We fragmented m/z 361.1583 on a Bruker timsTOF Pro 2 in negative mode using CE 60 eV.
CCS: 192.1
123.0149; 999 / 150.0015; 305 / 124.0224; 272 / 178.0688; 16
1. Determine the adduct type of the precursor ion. [M-H]-
2. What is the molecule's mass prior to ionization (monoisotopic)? 362.1664
3. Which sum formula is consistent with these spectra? C19H26N2O3S
4. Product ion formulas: 150.0015 C7H4NOS-; 124.0224 C6H6NS-; 123.0149 C6H5NS-
5. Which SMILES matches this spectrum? CCOC(=O)N1CCC(C(=O)N2CCC(C)Sc3ccccc32)CC1
